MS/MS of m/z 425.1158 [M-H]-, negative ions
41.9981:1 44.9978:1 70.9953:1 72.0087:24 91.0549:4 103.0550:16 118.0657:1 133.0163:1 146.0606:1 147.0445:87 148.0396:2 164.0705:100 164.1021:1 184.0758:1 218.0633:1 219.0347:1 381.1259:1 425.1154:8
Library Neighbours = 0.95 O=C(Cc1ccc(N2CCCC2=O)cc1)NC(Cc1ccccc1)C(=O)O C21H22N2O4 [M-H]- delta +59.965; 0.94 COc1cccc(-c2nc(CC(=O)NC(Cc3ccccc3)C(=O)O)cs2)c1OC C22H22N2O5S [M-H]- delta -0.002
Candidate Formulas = C28H17F3O (-0.2 ppm), C13H27ClF3N4O2PS (-0.5 ppm), C15H27N2O8PS (+1.2 ppm), C25H27ClS2 (-2.8 ppm), C22H22N2O5S (-4.4 ppm); 127 CHNOPSFCl formulas within 5 ppm
Formula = C22H22N2O5S
Fragments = 164.0705 C9H10NO2-; 147.0445 C9H7O2-; 103.0550 C8H7-; 91.0549 C7H7-; 72.0087 C2H2NO2-
Smiles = COc1ccc(-c2nc(CC(=O)NC(Cc3ccccc3)C(=O)O)cs2)cc1OC
Instrument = Orbitrap ID-X, MSn scans merged into one pseudo-MS2
Collision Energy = merged NCE 20/30/40/60
